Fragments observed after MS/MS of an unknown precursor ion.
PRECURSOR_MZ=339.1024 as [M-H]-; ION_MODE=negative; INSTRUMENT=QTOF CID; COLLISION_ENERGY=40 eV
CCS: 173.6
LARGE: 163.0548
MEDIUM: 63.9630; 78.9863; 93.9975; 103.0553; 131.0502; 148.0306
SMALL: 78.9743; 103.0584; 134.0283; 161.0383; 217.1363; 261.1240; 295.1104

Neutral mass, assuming [M-H]-: 339.1024 + 1.0073 = 340.1097 Da.
82 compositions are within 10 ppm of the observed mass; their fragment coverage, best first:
C15H20N2O5S +1.1 ppm, 100%
C9H21N6O4PS +4.2 ppm, 100%
C14H18FN4O3P -1.1 ppm, 97%
Coverage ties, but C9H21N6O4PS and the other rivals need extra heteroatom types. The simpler C15H20N2O5S is right (+1.1 ppm; RDBE 7).
The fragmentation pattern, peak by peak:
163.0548 C5H11N2O2S-, loss of C10H8O3
148.0306 C4H8N2O2S-, loss of C11H11O3
131.0502 C9H7O-, loss of C6H12N2O4S
103.0553 C8H7-, loss of C7H12N2O5S
93.9975 CH4NO2S-, loss of C14H15NO3
78.9863 CH3O2S-, loss of C14H16N2O3
63.9630 O2S-, loss of C15H19N2O3
Pieces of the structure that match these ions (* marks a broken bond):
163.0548 *N1CCC(NS(C)(=O)=O)C1
148.0306 *N1CCC(NS(*)(=O)=O)C1
103.0553 *CCc1ccccc1*
93.9975 *NS(C)(=O)=O
What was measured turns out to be CS(=O)(=O)NC1CCN(C(=O)CCc2ccccc2C(=O)O)C1, i.e. C15H20N2O5S.
